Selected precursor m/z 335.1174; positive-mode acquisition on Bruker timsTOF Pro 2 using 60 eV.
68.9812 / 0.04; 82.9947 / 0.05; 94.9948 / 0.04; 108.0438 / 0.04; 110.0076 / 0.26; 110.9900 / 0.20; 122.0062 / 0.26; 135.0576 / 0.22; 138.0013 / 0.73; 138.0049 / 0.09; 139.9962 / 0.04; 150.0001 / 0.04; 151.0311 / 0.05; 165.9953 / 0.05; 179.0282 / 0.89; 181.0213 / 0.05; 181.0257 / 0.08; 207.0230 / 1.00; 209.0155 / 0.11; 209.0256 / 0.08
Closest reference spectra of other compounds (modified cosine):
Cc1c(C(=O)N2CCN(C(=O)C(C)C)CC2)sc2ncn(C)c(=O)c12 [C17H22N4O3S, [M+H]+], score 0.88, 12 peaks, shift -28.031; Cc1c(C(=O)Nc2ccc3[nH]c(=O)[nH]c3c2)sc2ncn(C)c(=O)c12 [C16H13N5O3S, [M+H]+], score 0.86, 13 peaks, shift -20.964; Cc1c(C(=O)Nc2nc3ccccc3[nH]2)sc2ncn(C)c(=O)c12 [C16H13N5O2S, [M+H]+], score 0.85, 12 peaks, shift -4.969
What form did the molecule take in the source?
[M+H]+
Formula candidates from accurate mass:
C15H18N4O3S (+0.5 ppm), C8H24ClN6O2PS (-1.9 ppm), C17H19ClF4 (-3.0 ppm), C9H21Cl2FN6O2 (+4.2 ppm); 76 CHNOPSFCl formulas within 10 ppm
Formula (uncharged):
C15H18N4O3S
Report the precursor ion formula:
C15H19N4O3S+
Product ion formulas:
207.0230 C9H7N2O2S+; 179.0282 C8H7N2OS+; 151.0311 C7H7N2S+; 150.0001 C7H4NOS+; 108.0438 C6H6NO+
How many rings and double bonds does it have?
9
Which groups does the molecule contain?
amide; piperazine; thiophene; pyrimidine
Suggested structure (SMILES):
CC(=O)N1CCN(C(=O)c2sc3ncn(C)c(=O)c3c2C)CC1
